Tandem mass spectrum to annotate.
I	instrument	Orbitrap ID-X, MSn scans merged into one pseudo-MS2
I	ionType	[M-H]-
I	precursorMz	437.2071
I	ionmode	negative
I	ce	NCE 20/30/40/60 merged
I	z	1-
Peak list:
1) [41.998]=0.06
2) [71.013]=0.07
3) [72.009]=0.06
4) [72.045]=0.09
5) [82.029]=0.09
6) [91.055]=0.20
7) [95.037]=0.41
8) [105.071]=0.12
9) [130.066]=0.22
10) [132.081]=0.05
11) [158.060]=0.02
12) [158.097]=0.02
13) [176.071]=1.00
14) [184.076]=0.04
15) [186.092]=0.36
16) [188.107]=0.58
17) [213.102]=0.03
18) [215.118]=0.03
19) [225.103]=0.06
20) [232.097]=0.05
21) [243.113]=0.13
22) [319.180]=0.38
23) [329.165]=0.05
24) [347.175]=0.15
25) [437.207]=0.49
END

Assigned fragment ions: 188.107 C12H14NO-; 176.071 C10H10NO2-; 95.037 C5H5NO-
What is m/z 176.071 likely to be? C10H10NO2-
Neutral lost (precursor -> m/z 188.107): C13H15NO4
Write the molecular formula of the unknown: C25H30N2O5
Key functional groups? carboxylic acid, ester, amide, secondary amine, benzene ring
Proposed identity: quinapril
Best-matching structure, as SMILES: CCOC(=O)C(CCc1ccccc1)NC(C)C(=O)N1Cc2ccccc2CC1C(=O)O
